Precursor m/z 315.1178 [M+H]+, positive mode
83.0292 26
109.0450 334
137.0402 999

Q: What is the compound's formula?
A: C14H19FN2O3S
Q: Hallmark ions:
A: 109.0450 = fluorobenzyl
Q: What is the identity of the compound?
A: (2S)-4-(4-fluoro-3-methylbenzoyl)-1-methanesulfonyl-2-methylpiperazine
Q: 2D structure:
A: Cc1cc(C(=O)N2CCN(S(C)(=O)=O)C(C)C2)ccc1F
Q: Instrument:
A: Bruker timsTOF Pro 2
Q: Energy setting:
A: 40 eV
Q: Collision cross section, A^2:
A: 166.1
